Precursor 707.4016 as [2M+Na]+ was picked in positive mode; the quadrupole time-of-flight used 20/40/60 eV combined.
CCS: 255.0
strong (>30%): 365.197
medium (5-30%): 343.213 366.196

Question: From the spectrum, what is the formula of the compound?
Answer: C19H26N4O2
